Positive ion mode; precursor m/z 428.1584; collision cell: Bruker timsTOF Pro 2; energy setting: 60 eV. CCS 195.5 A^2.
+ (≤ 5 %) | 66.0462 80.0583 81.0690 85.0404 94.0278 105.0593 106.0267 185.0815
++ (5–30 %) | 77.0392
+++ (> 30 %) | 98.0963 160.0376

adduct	[M+Na]+
neutral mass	405.1689
precursor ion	C23H23N3NaO4+
fragments	98.0963 C6H12N+; 94.0278 C5H4NO+; 77.0392 C6H5+
diagnostic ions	77.0392 = phenyl
formula	C23H23N3O4
rdbe	14
groups	amide, imide, benzene ring
name	2-[N-cyclopropyl-2-(1,3-dioxo-2,3-dihydro-1H-isoindol-2-yl)acetamido]-2-methyl-N-phenylpropanamide
smiles	CC(C)(C(=O)Nc1ccccc1)N(C(=O)CN1C(=O)c2ccccc2C1=O)C1CC1
